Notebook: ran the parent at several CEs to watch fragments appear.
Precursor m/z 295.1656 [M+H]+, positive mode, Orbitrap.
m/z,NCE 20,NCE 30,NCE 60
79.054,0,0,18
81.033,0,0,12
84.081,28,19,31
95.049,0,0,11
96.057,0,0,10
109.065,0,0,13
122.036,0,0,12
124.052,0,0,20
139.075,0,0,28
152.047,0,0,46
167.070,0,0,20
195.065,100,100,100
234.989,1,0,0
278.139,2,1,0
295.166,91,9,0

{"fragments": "195.065 C10H11O4+; 167.070 C9H11O3+; 152.047 C8H8O3+; 139.075 C8H11O2+; 124.052 C7H8O2+; 122.036 C7H6O2+; 109.065 C7H9O+; 95.049 C6H7O+", "formula": "C15H22N2O4", "class": "Anisoles", "smiles": "COc1cc(C(=O)NC2CCCNC2)cc(OC)c1OC", "name": "troxipide"}
